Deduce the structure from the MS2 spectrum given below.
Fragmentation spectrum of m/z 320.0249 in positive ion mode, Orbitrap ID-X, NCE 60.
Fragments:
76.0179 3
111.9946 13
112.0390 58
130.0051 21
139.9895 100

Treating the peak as [M+H]+ leaves a neutral of 320.0249 - 1.0073 = 319.0176 Da.
39 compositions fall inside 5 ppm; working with C14H10ClN3O2S (-1.9 ppm; RDBE 11).
Going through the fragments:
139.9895 C6H3ClNO+, loss of C8H8N2OS
111.9946 C5H3ClN+, loss of C9H8N2O2S
76.0179 C5H2N+, loss of C9H9ClN2O2S
Compound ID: 2-chloro-N-(6-methoxy-1,3-benzothiazol-2-yl)nicotinamide; molecular formula C14H10ClN3O2S; SMILES COc1ccc2nc(NC(=O)c3cccnc3Cl)sc2c1
